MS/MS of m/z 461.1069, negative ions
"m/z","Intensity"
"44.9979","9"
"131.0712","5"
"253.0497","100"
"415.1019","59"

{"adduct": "[M+HCOO]-", "formula": "C21H20O9", "fragments": "415.1019 C21H19O9-; 253.0497 C15H9O4-; 44.9979 CHO2-", "neutral_losses": "CH2O2 (formic acid from the adduct) to 415.1019", "class": "Isoflavonoid O-glycosides", "np_class": "Shikimates and Phenylpropanoids > Isoflavonoids > Isoflavones", "name": "Daidzin", "smiles": "O=c1c(-c2ccc(O)cc2)coc2cc(OC3OC(CO)C(O)C(O)C3O)ccc12", "main_family": "Fabaceae", "instrument": "Orbitrap ID-X", "collision_energy": "20% (normalized)"}
